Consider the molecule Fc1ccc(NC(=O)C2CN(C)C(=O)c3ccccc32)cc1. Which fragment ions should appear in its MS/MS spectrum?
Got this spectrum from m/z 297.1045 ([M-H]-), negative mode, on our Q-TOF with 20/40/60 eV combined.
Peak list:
103.0545 190 C8H7-
158.0618 131
160.0765 999 C10H10NO-
297.1047 86 C17H14FN2O2-
Ion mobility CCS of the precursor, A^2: 192.7
